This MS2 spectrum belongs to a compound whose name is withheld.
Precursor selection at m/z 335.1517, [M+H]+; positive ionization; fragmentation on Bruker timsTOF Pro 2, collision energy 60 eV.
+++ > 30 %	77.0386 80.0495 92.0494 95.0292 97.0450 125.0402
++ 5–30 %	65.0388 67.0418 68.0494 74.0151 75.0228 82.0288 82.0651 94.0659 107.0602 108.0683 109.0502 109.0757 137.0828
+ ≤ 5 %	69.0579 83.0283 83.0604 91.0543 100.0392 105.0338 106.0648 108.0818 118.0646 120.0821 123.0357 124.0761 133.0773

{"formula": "C16H19FN4O3", "groups": "amide; methoxy; benzene ring; pyrrolidine; aryl fluoride", "smiles": "COC1CN(C(=O)CCOc2ccccc2F)CC1c1c[nH]nn1", "name": "3-(2-fluorophenoxy)-1-[(3S,4S)-3-methoxy-4-(1H-1,2,3-triazol-4-yl)pyrrolidin-1-yl]propan-1-one"}
